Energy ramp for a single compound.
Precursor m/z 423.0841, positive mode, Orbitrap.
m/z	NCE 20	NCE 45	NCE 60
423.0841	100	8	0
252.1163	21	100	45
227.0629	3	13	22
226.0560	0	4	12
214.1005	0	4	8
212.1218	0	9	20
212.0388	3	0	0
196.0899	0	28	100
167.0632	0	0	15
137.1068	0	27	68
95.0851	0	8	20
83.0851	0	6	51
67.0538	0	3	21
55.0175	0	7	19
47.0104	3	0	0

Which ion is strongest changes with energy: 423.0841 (C18H24BrN4OS+) at the low end, 196.0899 (C9H14N3S+) at the high end.
1. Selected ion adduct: [M+H]+
2. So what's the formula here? C18H23BrN4OS
3. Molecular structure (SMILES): CCn1c(SCC(=O)Nc2ccc(Br)cc2)nnc1C1CCCCC1
